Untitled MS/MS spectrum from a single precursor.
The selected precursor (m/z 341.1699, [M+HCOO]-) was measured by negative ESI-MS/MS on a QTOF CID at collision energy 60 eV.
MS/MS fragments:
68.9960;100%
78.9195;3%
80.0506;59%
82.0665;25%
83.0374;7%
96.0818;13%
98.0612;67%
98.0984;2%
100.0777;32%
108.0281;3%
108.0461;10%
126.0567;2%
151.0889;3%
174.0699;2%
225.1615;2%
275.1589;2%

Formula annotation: C13H23F3N2O2
Annotation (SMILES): CC(C)(C)CC(NC(=O)N1CCCC(O)C1)C(F)(F)F
